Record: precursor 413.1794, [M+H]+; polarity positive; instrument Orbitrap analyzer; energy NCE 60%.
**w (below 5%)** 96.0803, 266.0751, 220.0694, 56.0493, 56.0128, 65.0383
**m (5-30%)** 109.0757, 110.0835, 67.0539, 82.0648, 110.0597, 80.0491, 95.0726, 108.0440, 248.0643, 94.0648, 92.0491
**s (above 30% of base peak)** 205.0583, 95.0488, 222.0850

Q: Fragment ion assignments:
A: 222.0850 C8H11F3N3O+; 205.0583 C8H8F3N2O+; 95.0488 C6H7O+
Q: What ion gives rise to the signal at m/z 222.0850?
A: C8H11F3N3O+
Q: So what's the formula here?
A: C19H23F3N4O3
Q: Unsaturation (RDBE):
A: 9
Q: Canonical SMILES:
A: CCCCOc1ccc(NC(=O)N2CCC(c3nnc(C(F)(F)F)o3)CC2)cc1
